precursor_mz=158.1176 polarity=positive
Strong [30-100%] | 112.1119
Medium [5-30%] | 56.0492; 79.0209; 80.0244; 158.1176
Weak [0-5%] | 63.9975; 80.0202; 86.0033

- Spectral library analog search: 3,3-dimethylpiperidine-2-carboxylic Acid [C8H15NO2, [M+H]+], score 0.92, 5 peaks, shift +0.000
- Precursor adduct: [M+H]+
- Give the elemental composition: C8H15NO2
- What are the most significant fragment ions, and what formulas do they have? 112.1119 C7H14N+; 56.0492 C3H6N+
- Losses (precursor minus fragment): CH2O2 (formic acid (or H2O + CO)) to 112.1119
- Name: 4,4-dimethylpiperidine-2-carboxylic Acid
- Which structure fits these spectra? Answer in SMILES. N1CCC(C)(C)CC1C(=O)O
- Instrument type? Orbitrap ID-X
- Energy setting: NCE 30%
